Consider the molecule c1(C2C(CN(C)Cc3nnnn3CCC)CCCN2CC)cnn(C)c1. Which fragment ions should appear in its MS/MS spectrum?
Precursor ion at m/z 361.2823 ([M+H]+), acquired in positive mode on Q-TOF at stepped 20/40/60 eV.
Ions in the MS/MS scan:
168.1250 : 1.000 | 361.2841 : 0.352 | 97.0768 : 0.295 | 206.1661 : 0.243 | 95.0612 : 0.052 | 135.0922 : 0.042 | 249.2080 : 0.033 | 192.1506 : 0.032 | 124.1131 : 0.026
Collision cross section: 187.9
